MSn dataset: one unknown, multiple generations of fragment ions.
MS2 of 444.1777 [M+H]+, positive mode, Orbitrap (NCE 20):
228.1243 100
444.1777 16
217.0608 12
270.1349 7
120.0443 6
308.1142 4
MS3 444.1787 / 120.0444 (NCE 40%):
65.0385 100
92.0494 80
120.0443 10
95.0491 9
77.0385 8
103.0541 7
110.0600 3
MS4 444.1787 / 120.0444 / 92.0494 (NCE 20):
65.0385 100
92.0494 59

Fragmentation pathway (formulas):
C23H22N7O3+, minus C16H16N6O2 gives C7H6NO+, minus CO gives C6H6N+
- Identify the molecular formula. C23H21N7O3
- Assign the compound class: Benzodiazepines
- Report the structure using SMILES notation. O=C(CC1NC(=O)c2ccccc2NC1=O)Nc1n[nH]c(CCc2c[nH]c3ccccc23)n1
